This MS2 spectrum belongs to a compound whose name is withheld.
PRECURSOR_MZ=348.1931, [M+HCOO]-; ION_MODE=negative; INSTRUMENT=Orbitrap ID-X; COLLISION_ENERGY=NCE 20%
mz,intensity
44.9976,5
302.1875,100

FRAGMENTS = 302.1875 C17H24N3O2-
NEUTRAL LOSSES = CH2O2 (formic acid from the adduct) to 302.1875
FORMULA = C17H25N3O2
RDBE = 7
GROUPS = secondary amine; tertiary amine; benzene ring
SMILES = CN(C)CCCNCCCNc1cc(=O)oc2ccccc12
NAME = 4-[(3-{[3-(dimethylamino)propyl]amino}propyl)amino]-2H-chromen-2-one
